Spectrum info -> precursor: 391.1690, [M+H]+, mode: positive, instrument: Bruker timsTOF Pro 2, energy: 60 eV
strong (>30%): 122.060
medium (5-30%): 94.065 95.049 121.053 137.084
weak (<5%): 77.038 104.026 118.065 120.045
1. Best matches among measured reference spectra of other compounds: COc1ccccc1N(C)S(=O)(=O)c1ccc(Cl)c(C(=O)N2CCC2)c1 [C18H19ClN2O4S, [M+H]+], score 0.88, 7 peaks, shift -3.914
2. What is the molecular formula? C20H26N2O4S
3. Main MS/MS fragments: 137.084 C8H11NO+, 122.060 C7H8NO+, 121.053 C7H7NO+, 95.049 C6H7O+, 94.065 C6H8N+
4. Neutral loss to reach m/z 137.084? C12H16NO3S
5. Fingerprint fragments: 77.038 = phenyl
6. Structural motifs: amide, methoxy, aniline nitrogen, sulfonamide, benzene ring
7. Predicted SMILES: c1cccc(OC)c1N(C)S(=O)(=O)c1ccc(C(=O)NC(C)(C)CC)cc1
